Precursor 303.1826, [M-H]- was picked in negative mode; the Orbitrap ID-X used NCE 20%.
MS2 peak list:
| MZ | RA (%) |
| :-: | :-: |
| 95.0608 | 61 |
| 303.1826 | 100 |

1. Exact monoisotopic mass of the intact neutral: 304.1899
2. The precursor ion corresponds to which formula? C16H23N4O2-
3. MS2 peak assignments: 95.0608 C5H7N2-
4. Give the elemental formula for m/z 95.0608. C5H7N2-
5. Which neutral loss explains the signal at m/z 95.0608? C11H16N2O2
6. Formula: C16H24N4O2
7. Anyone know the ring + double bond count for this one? 7
8. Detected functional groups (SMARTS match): amide, pyrimidine
9. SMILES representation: O=C(Cn1c(N)nc(CC)cc1=O)NCCC1=CCCCC1
